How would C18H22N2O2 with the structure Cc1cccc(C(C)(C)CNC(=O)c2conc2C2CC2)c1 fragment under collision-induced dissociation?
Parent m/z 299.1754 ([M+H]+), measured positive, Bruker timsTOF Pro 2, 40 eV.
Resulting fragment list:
peakList <- data.frame(moz = c(68.0138, 77.0395, 79.0551, 103.0549, 105.0704, 108.0450, 119.0862, 136.0399),
  int = c(5, 4, 4, 4, 100, 26, 9, 10),
  assignment = c("C3H2NO+", "C6H5+", "C6H7+", NA, NA, "C6H6NO+", "C9H11+", "C7H6NO2+"))
Ion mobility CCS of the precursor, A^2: 170.1
